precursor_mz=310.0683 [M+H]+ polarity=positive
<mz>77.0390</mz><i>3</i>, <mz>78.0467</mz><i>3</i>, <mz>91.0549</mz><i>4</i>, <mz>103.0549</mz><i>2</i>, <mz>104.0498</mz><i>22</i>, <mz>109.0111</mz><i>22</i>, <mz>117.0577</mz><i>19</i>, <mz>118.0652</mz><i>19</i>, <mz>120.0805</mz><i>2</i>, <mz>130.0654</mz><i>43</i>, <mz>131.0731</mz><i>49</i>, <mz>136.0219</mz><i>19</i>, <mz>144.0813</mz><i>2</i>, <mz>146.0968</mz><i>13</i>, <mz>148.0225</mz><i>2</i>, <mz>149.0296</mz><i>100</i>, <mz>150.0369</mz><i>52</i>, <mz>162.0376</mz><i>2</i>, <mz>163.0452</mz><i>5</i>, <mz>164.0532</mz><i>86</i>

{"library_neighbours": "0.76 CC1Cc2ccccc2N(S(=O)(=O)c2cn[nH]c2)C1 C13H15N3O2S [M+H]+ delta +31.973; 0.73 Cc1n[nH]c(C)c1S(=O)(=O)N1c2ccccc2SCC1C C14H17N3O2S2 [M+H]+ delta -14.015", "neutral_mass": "309.0606", "formula": "C13H15N3O2S2", "precursor_ion": "C13H16N3O2S2+", "fragments": "164.0532 C9H10NS+, 150.0369 C8H8NS+, 149.0296 C8H7NS+, 136.0219 C7H6NS+, 109.0111 C6H5S+", "groups": "aniline nitrogen, sulfonamide, thioether, benzene ring, imidazole", "smiles": "CC1Sc2ccccc2N(S(=O)(=O)c2c[nH]cn2)C1C", "instrument": "Bruker timsTOF Pro 2", "collision_energy": "60 eV", "ccs": "167.1"}
